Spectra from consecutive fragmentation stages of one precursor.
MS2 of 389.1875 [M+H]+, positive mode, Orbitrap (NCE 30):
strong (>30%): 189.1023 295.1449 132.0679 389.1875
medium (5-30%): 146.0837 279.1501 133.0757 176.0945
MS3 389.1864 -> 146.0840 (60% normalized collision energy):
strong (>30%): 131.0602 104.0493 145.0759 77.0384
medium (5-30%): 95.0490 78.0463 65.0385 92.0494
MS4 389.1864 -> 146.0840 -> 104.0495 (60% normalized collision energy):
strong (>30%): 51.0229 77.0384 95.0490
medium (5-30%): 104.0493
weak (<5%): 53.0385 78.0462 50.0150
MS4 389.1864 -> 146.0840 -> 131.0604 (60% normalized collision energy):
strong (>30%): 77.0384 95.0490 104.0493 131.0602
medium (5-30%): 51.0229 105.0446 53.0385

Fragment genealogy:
C24H25N2O3+ -(C15H15O3)-> C9H10N2+ -(C2H4N)-> C7H6N+
C24H25N2O3+ -(C15H15O3)-> C9H10N2+ -(CH3)-> C8H7N2+
formula	C24H24N2O3
smiles	c1ccc(OCc2nc3ccccc3n2CC(O)COc2ccc(C)cc2)cc1
